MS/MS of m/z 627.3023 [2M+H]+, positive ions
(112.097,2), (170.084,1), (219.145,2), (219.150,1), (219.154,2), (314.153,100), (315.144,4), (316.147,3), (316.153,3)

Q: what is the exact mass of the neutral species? 313.1460. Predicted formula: C14H23N3O3S. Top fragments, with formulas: 314.153 C14H24N3O3S+. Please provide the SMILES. C(NS(C)(=O)=O)C1CCCCN1Cc1ccn(C)c(=O)c1. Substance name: N-({1-[(1-methyl-2-oxo-1,2-dihydropyridin-4-yl)methyl]piperidin-2-yl}methyl)methanesulfonamide. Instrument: Bruker timsTOF Pro 2. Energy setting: stepped 20/40/60 eV. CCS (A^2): 230.3.
